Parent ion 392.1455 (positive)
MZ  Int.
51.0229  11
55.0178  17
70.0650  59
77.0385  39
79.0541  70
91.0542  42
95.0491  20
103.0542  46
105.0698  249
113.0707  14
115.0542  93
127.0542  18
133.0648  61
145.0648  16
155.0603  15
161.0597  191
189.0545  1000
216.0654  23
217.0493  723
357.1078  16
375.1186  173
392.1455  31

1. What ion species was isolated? [M+H]+
2. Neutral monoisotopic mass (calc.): 391.1380
3. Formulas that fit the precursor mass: C18H21N3O7 (+0.7 ppm), C21H26ClNO2S (+2.4 ppm), C19H22F5NS (-2.8 ppm); 58 CHNOPSFCl formulas within 5 ppm
4. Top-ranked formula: C18H21N3O7
5. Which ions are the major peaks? 217.0493 C12H9O4+, 189.0545 C11H9O3+, 161.0597 C10H9O2+
6. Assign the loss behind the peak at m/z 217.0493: C6H13N3O3
7. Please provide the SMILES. Cc1c(CC(=O)NC(CCCNC(N)=O)C(=O)O)c(=O)oc2cc(O)ccc12
8. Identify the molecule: EiM07-20341
9. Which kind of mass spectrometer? Orbitrap ID-X, MSn scans merged into one pseudo-MS2
10. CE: stepped or merged NCE 15/20/40/60
